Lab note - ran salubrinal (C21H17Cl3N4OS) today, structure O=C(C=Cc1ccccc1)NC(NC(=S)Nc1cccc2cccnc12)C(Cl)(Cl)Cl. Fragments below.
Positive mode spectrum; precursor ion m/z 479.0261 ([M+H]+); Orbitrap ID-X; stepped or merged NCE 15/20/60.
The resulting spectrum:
103.054  0.02, 129.057  0.02, 131.049  0.06, 145.076  0.09, 187.032  1.00
